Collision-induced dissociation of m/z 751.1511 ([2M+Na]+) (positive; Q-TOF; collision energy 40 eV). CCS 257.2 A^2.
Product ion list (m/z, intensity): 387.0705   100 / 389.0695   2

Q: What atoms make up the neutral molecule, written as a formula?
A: C16H14F2N4O2S
